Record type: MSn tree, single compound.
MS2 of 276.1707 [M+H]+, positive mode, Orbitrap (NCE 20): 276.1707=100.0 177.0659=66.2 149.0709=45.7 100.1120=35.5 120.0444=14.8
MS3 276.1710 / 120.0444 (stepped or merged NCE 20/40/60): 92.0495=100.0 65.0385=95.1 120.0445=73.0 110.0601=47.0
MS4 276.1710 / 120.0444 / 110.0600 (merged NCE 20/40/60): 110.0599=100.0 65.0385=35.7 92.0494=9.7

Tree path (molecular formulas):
C15H22N3O2+, minus C8H16N2O gives C7H6NO+
- What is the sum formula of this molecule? C15H21N3O2
- Output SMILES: Cc1ncccc1C(=O)NCC(=O)NC1CCCCC1
